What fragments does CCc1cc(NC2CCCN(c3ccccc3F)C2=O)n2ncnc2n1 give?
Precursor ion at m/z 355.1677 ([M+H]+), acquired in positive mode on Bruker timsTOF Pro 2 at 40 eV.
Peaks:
122.0408(6%)  123.0673(4%)  149.0833(6%)  164.0881(100%)  192.0831(6%)  216.1252(21%)  355.1685(9%)
Ion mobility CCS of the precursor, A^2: 186.6
